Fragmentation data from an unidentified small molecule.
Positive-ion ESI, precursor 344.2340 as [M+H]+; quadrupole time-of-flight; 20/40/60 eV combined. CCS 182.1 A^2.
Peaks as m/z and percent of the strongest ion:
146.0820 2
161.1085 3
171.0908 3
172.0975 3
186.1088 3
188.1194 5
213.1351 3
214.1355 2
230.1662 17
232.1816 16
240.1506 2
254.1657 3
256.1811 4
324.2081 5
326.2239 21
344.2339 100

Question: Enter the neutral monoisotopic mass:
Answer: 343.2260
Question: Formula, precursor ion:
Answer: C20H30N3O2+
Question: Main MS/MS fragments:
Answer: 326.2239 C20H28N3O+, 256.1811 C16H22N3+, 232.1816 C14H22N3+, 230.1662 C14H20N3+, 188.1194 C11H14N3+
Question: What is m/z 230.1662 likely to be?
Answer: C14H20N3+
Question: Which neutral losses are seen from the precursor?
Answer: H2O (water) to 326.2239; C4H8O2 (C4H8O2) to 256.1811
Question: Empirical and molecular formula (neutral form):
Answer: C20H29N3O2
Question: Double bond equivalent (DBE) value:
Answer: 8
Question: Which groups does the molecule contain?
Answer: amide; aniline nitrogen; benzene ring; pyrrolidine
Question: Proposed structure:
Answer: O=C(CC1CCCO1)Nc1c(N2CCCC2)cccc1N1CCCC1
